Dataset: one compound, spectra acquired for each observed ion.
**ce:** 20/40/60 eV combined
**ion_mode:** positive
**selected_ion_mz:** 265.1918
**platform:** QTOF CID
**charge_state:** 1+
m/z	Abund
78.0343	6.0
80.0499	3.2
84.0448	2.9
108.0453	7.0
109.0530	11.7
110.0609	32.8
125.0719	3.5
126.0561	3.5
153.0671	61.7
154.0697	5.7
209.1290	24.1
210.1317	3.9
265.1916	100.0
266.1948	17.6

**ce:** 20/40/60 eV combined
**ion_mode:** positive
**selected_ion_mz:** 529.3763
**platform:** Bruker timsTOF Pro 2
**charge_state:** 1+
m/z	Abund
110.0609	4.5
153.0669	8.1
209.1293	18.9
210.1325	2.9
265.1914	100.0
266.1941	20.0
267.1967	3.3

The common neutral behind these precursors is 264.1845 from 265.1918 as [M+H]+; 264.1845 from 529.3763 as [2M+H]+.
Formula: C15H24N2O2. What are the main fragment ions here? from the [M+H]+ precursor, 209.1290 C11H17N2O2+, 153.0671 C7H9N2O2+, 110.0609 C6H8NO+, 109.0530 C6H7NO+, 108.0453 C6H6NO+. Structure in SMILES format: CCC(C)N(C(=O)c1ccn(C)c(=O)c1)C(C)CC. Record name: N,N-bis(butan-2-yl)-1-methyl-2-oxo-1,2-dihydropyridine-4-carboxamide.
